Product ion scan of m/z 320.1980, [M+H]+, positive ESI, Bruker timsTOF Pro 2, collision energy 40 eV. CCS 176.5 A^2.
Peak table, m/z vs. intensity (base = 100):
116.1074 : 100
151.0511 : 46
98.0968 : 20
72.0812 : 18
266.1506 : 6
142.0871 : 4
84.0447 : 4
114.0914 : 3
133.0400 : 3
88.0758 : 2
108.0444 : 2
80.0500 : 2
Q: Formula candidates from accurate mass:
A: C14H26FN3O4 (0.0 ppm), C17H25N3O3 (+3.5 ppm), C12H26ClN7O (+6.2 ppm); 18 CHNOPSFCl formulas within 10 ppm
Q: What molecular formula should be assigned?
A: C17H25N3O3
Q: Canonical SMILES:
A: CC1CN(C(=O)NCc2ccnc(OCC3CC3)c2)CCCO1
